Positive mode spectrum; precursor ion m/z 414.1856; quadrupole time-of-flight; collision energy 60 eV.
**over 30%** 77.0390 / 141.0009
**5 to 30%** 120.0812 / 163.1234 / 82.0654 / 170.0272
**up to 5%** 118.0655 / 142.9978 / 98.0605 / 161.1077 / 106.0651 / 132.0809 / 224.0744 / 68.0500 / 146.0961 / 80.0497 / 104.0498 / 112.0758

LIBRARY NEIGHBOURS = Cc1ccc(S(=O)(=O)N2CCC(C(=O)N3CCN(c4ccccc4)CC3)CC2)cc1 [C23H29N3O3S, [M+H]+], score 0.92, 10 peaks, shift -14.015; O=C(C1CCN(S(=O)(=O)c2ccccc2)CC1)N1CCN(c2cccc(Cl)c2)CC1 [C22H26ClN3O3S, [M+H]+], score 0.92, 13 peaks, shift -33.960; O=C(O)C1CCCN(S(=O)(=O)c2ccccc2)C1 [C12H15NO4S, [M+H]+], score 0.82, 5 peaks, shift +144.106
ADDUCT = [M+H]+
FORMULA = C22H27N3O3S
FRAGMENTS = 141.0009 C6H5O2S+; 120.0812 C8H10N+; 77.0390 C6H5+
RDBE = 11
SMILES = O=S(=O)(c1ccccc1)N1CCC(C(=O)N2CCN(c3ccccc3)CC2)CC1
